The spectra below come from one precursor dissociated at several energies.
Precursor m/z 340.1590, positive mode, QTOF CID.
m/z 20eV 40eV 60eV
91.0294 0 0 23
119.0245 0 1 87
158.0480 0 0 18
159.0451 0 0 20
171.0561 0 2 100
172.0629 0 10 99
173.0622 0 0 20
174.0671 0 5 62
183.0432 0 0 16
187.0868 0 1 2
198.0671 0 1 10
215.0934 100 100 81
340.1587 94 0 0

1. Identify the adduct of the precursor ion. [M+H]+
2. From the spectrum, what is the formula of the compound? C15H19F2N5O2
3. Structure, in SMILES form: Cc1cc(C)n(-c2ccc(NC(=O)N(CCO)CC(F)F)cn2)n1
